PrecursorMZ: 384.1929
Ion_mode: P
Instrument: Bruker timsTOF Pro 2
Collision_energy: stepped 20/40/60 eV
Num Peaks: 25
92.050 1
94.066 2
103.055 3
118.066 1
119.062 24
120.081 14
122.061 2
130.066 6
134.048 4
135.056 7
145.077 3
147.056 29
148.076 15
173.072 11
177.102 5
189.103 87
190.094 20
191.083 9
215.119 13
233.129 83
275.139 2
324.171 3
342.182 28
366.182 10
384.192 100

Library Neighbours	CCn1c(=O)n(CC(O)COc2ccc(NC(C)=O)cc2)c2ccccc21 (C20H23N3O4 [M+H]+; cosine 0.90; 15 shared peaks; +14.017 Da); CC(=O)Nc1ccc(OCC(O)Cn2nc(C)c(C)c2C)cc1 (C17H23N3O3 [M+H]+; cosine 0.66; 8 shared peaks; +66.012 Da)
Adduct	[M+H]+
Candidate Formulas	C21H25N3O4 (+2.9 ppm), C12H30N7O3PS (-3.2 ppm), C21H25F4NO (-4.2 ppm), C13H29N5O6S (+4.6 ppm), C16H31F2N3OS2 (-5.3 ppm); 66 CHNOPSFCl formulas within 10 ppm
Formula	C21H25N3O4
Groups	amide; alcohol; benzene ring; imidazole
Smiles	CCCn1c(=O)n(CC(O)COc2ccc(NC(C)=O)cc2)c2ccccc21
